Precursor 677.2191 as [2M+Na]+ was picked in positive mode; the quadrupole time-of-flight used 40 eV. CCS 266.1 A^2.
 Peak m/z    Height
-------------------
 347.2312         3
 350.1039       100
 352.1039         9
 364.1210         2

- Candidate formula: C15H21NO5S
